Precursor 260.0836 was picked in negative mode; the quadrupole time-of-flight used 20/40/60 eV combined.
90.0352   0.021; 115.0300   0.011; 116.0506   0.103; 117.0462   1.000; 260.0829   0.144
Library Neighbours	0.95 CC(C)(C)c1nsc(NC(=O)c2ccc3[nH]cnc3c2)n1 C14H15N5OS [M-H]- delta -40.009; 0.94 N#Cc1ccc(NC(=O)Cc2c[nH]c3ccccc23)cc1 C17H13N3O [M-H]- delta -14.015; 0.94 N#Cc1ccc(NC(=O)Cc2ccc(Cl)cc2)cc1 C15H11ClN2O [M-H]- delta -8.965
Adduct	[M-H]-
Neutral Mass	261.0902
Formula	C16H11N3O
Smiles	N#Cc1ccc(NC(=O)c2c[nH]c3ccccc23)cc1
